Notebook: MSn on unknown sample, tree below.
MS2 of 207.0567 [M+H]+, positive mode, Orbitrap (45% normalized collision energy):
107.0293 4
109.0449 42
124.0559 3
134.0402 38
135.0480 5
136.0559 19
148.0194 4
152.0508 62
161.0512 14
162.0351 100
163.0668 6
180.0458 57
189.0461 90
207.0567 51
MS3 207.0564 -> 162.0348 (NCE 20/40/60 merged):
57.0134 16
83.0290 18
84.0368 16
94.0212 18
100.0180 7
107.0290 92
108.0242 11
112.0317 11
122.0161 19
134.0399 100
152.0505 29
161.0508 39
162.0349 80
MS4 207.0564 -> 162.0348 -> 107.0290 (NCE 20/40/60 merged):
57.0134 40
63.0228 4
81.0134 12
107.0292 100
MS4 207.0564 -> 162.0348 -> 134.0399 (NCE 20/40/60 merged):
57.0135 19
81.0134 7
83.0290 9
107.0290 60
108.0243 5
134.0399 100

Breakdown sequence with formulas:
C10H8FN2O2+ -(CH3NO)-> C9H5FNO+ -(C2HNO)-> C7H4F+
C10H8FN2O2+ -(CH3NO)-> C9H5FNO+ -(CO)-> C8H5FN+
Formula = C10H7FN2O2
Smiles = O=C(O)c1cc(F)ccc1-n1ccnc1
